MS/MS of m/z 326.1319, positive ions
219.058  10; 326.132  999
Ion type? [M+H]+. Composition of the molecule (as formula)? C18H19N3OS. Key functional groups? amide; pyridine; piperidine; thiophene; imidazole. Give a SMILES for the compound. Cc1nc2ccccn2c1C(=O)N1CCC(c2cccs2)CC1. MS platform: Orbitrap ID-X. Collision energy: NCE 20%.
